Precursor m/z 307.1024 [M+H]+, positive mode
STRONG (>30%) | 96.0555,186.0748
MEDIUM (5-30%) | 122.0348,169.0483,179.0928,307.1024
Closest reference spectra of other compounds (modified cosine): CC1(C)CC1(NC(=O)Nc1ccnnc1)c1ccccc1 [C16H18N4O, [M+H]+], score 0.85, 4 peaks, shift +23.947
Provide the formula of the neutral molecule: C14H15FN4OS
Groups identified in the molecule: urea, thioether, benzene ring, pyrimidine, aryl fluoride
Any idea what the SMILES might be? O=C(NCCCSc1ccc(F)cc1)Nc1ncccn1
MS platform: Orbitrap ID-X
Collision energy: NCE 20%
